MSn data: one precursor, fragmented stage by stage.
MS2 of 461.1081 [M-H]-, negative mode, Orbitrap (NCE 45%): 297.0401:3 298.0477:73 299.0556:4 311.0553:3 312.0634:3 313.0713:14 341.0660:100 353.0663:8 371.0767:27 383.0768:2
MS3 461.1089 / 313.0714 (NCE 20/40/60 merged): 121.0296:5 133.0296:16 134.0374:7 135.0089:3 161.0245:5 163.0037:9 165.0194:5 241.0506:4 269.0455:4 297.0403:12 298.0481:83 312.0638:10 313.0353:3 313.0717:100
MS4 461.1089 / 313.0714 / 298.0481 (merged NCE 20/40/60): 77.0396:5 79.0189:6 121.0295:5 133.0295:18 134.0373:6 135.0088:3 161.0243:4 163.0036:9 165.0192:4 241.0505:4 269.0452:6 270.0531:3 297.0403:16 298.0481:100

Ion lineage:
C22H21O11-, minus C5H8O5 gives C17H13O6-, minus CH3 gives C16H10O6-
Neutral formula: C22H22O11. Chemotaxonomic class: Flavonoids. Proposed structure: c1(OC)cc(-c2cc(=O)c3c(O)c(C4OC(CO)C(O)C(O)C4O)c(O)cc3o2)ccc1O. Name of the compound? Isoscoparin.
